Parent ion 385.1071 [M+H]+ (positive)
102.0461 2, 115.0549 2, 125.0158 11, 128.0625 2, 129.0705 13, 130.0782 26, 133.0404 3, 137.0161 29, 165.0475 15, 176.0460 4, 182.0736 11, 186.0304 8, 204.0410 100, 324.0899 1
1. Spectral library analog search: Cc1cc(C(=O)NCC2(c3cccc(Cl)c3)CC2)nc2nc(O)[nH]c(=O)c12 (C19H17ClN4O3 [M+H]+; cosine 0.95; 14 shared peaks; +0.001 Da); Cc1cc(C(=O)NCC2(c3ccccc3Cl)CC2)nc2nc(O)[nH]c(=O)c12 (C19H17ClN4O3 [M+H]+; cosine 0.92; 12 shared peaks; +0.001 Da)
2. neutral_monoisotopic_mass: 384.0989
3. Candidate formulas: C9H17F5N6O3S (-1.2 ppm), C8H20Cl2F2N8O3 (-1.4 ppm), C19H17ClN4O3 (+2.4 ppm), C11H24Cl2F2N4O2S (+8.6 ppm); 175 CHNOPSFCl formulas within 10 ppm
4. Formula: C19H17ClN4O3
5. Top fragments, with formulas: 204.0410 C9H6N3O3+, 186.0304 C9H4N3O2+, 182.0736 C10H13ClN+, 165.0475 C10H10Cl+, 137.0161 C8H6Cl+, 130.0782 C10H10+, 129.0705 C10H9+, 125.0158 C7H6Cl+
6. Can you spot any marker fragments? 125.0158 = chlorobenzyl
7. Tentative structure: Cc1cc(C(=O)NCC2(c3ccc(Cl)cc3)CC2)nc2nc(O)[nH]c(=O)c12
8. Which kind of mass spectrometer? Bruker timsTOF Pro 2
9. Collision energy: 40 eV
10. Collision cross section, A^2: 186.4
